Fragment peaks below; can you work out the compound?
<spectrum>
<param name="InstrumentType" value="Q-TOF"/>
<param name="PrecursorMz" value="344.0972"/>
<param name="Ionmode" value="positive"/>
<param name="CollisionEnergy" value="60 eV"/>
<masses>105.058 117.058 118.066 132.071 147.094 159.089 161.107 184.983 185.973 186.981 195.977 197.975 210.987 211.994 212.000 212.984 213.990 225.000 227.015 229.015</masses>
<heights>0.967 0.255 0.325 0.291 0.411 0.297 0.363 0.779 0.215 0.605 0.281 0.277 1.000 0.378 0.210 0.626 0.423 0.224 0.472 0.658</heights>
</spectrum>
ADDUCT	[M+H]+
NEUTRAL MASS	343.0895
PRECURSOR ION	C14H23BrN3O2+
FRAGMENTS	211.994 C8H9BrN2+, 210.987 C8H8BrN2+, 195.977 C8H7BrN+, 184.983 C7H8BrN+, 161.107 C10H13N2+, 118.066 C8H8N+, 117.058 C8H7N+, 105.058 C7H7N+
FORMULA	C14H22BrN3O2
RDBE	5
GROUPS	alcohol; methoxy; tertiary amine; aniline nitrogen; pyridine; aryl bromide
SMILES	COCC(O)CN1CCc2c(Br)cnc(N(C)C)c2C1
